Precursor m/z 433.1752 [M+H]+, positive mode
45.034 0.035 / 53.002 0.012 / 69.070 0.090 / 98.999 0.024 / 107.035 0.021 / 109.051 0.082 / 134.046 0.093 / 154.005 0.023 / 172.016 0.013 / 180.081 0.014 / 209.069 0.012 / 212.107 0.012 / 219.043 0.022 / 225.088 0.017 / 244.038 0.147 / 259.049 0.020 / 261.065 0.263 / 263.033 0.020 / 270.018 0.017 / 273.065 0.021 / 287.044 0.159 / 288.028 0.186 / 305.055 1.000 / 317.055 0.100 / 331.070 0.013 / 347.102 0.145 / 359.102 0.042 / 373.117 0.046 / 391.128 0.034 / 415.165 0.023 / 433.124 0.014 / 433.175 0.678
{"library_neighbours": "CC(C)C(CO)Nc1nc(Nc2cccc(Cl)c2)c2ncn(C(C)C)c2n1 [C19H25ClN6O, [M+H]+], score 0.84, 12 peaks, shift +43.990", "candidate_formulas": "C20H25ClN6O3 (+0.6 ppm), C12H29ClN8O5S (+2.1 ppm), C19H35Cl2FO3S (+2.6 ppm); 91 CHNOPSFCl formulas within 5 ppm", "formula": "C20H25ClN6O3", "fragments": "347.102 C15H16ClN6O2+; 317.055 C13H10ClN6O2+; 305.055 C12H10ClN6O2+; 288.028 C12H7ClN5O2+; 287.044 C12H8ClN6O+; 261.065 C11H10ClN6+; 244.038 C11H7ClN5+; 69.070 C5H9+", "smiles": "CC(C)C(CO)Nc1nc(Nc2ccc(C(=O)O)c(Cl)c2)c2ncn(C(C)C)c2n1", "name": "Purvalanol B", "instrument": "Orbitrap ID-X, MSn scans merged into one pseudo-MS2", "collision_energy": "NCE 20/40/45/60 merged"}
